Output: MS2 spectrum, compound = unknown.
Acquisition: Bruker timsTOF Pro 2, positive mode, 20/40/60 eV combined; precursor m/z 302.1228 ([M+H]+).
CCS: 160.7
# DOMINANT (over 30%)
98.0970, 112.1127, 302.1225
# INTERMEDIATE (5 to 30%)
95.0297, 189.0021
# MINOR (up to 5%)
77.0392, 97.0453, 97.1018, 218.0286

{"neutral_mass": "301.1148", "precursor_ion": "C14H21FNO3S+", "fragments": "189.0021 C7H6FO3S+; 112.1127 C7H14N+; 98.0970 C6H12N+", "formula": "C14H20FNO3S", "rdbe": "5", "name": "1-(5-fluoro-2-methoxybenzenesulfonyl)-3,5-dimethylpiperidine", "smiles": "COc1ccc(F)cc1S(=O)(=O)N1CC(C)CC(C)C1"}
